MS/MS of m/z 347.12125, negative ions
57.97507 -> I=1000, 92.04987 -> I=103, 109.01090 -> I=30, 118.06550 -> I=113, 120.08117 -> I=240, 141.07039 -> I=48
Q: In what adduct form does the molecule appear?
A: [M-H]-
Q: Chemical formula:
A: C21H20N2OS
Q: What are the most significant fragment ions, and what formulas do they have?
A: 141.07039 C11H9-; 120.08117 C8H10N-; 118.06550 C8H8N-; 92.04987 C6H6N-; 57.97507 CNS-
Q: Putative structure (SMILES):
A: CCN(C(=S)NC(=O)Cc1cccc2ccccc12)c1ccccc1
Q: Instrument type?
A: Orbitrap ID-X
Q: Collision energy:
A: NCE 60
